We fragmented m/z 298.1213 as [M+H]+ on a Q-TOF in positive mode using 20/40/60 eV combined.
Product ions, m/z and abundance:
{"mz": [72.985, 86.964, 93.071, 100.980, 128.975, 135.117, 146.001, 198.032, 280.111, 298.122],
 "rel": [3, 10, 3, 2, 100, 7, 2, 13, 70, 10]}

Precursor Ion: C15H21ClNO3+
Fragments: 280.111 C15H19ClNO2+, 198.032 C9H9ClNO2+, 135.117 C10H15+, 128.975 C5H2ClO2+, 72.985 C3H2Cl+
Neutral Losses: H2O (water) to 280.111
Formula: C15H20ClNO3
Rdbe: 6
Groups: amide, alcohol, pyrrolidine, furan, aryl chloride
Smiles: O=C(c1ccoc1Cl)N1CCCC1C1CCCCC1O
